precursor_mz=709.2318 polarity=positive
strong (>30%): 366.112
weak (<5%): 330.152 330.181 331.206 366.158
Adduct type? [2M+Na]+
Predicted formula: C19H18FNO4
Formula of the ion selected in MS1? C38H36F2N2NaO8+
Instrument: Bruker timsTOF Pro 2
Which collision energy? stepped 20/40/60 eV
Collision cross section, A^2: 282.0
